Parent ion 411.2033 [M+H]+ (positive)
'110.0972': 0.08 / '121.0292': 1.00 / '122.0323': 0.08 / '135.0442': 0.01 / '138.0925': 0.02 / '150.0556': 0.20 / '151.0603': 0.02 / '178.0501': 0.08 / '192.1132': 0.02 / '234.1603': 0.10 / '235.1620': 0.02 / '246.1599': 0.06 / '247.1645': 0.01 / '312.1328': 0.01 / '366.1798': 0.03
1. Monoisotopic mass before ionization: 410.1954
2. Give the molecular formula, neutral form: C22H26N4O4
3. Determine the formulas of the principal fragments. 234.1603 C13H20N3O+, 178.0501 C9H8NO3+, 150.0556 C8H8NO2+, 121.0292 C7H5O2+, 110.0972 C7H12N+
4. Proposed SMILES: NC(=O)COc1ccccc1C(=O)N1CC2CCCC2(c2nc(CC3CC3)no2)C1
5. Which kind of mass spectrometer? Bruker timsTOF Pro 2
6. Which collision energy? 40 eV
7. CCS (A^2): 201.5
